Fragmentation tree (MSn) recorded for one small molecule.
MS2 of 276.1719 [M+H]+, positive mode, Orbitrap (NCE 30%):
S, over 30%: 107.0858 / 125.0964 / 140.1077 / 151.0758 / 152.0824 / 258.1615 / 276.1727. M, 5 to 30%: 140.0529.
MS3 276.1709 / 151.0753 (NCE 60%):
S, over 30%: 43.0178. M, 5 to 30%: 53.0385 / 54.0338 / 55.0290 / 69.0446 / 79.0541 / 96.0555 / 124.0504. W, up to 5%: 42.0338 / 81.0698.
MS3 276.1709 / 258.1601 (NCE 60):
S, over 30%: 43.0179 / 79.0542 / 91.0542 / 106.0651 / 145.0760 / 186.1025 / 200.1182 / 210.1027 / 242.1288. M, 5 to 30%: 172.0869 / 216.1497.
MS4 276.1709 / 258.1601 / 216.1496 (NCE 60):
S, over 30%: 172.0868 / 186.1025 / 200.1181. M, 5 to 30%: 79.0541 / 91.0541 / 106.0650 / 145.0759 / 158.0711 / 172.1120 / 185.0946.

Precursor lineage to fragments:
C15H22N3O2+, minus C6H11N3 gives C9H11O2+
C15H22N3O2+, minus H2O gives C15H20N3O+, minus C2H2O gives C13H18N3+
Question: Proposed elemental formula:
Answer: C15H21N3O2
Question: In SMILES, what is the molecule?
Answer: CCc1[nH]nc(NC(=O)c2cc(C(C)C)oc2C)c1C
